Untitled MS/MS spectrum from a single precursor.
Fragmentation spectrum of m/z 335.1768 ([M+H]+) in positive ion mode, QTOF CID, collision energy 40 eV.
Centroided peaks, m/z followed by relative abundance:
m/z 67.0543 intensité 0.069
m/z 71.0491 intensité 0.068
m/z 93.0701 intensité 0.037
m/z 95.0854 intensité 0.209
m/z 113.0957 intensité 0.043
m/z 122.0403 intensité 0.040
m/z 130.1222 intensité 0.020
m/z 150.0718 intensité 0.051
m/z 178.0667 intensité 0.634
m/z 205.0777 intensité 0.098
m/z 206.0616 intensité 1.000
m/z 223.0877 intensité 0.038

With [M+H]+ as the ion type, we get M = 335.1768 - 1.0073 = 334.1695.
Of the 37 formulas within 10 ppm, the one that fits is C18H23FN2O3 (+0.8 ppm, RDBE 8).
Main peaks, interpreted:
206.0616 C11H9FNO2+, loss of C7H15NO
205.0777 C11H10FN2O+, loss of C7H14O2
178.0667 C10H9FNO+, loss of C8H15NO2
150.0718 C9H9FN+, loss of C9H15NO3
95.0854 C7H11+, loss of C11H13FN2O3
71.0491 C4H7O+, loss of C14H17FN2O2
67.0543 C5H7+, loss of C13H17FN2O3
For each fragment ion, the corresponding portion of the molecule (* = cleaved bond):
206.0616 *C(=O)C1CCN(c2ccc(F)cc2)C1=O
178.0667 *C1CCN(c2ccc(F)cc2)C1=O
71.0491 *CCCCO*
What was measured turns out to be c1cc(F)ccc1N1CCC(C(=O)NCCC2CCCCO2)C1=O, i.e. C18H23FN2O3.
